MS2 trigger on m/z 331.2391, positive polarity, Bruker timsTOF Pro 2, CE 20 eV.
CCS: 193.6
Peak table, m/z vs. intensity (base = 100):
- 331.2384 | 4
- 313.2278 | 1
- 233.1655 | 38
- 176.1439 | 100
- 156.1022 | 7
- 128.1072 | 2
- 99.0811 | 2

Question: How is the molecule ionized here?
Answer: [M+H]+
Question: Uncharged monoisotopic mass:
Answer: 330.2307
Question: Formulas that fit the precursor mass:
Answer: C19H35ClO2 (-2.2 ppm), C20H30N2O2 (+3.3 ppm), C10H28F2N8O2 (+4.5 ppm), C15H28F2N6 (-7.7 ppm), C25H30 (-8.9 ppm); 13 CHNOPSFCl formulas within 10 ppm
Question: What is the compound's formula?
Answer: C20H30N2O2
Question: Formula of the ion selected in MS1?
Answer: C20H31N2O2+
Question: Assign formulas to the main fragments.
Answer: 233.1655 C14H21N2O+, 176.1439 C12H18N+, 156.1022 C8H14NO2+
Question: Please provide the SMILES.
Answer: Cc1ccccc1C1CCN(C(=O)CNC(=O)CC(C)(C)C)CC1
